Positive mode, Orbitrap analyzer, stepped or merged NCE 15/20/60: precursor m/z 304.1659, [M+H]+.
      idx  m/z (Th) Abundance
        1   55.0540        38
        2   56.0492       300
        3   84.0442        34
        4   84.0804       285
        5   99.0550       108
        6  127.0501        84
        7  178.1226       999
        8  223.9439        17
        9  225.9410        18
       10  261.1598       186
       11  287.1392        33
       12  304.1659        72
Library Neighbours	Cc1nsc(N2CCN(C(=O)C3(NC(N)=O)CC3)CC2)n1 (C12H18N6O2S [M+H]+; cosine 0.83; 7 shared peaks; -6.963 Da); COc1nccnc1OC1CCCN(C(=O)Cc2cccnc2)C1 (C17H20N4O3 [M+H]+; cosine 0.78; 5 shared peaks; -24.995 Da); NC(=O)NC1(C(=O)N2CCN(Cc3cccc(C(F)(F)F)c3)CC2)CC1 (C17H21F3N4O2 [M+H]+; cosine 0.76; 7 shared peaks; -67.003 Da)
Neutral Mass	303.1583
Formula	C16H21N3O3
Fragments	178.1226 C11H16NO+; 84.0804 C5H10N+; 56.0492 C3H6N+
Smiles	C1CC1(NC(N)=O)C(=O)N1CCC(c2ccc(O)cc2)CC1
